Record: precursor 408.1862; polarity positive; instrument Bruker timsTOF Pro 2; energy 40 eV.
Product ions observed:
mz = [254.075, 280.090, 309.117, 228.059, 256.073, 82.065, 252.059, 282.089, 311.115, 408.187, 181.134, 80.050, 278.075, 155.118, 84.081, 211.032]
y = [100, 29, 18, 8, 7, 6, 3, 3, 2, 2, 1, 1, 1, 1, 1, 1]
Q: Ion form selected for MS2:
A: [M+H]+
Q: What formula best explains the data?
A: C22H25N5OS
Q: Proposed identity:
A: 2-(4-{6-phenylthieno[2,3-d]pyrimidin-4-yl}piperazin-1-yl)-1-(pyrrolidin-1-yl)ethan-1-one
Q: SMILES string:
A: O=C(CN1CCN(c2ncnc3sc(-c4ccccc4)cc23)CC1)N1CCCC1
